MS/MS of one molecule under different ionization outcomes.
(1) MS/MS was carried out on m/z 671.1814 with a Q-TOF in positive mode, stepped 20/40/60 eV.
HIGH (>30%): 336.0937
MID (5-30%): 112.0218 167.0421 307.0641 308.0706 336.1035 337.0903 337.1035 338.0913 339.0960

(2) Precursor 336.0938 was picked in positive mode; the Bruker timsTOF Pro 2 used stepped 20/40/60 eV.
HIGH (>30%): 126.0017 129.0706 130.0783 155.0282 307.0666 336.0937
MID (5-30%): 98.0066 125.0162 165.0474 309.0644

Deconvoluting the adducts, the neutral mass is 335.0871 from 671.1814 as [2M+H]+, 335.0865 from 336.0938 as [M+H]+.
Elemental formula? C16H18ClN3OS. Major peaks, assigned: from the [M+H]+ precursor, 307.0666 C15H16ClN2OS+; 155.0282 C6H7N2OS+; 130.0783 C10H10+; 129.0706 C10H9+; 126.0017 C5H4NOS+. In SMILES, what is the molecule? NCCc1nc(C(=O)N2CCCC2c2ccccc2Cl)cs1.
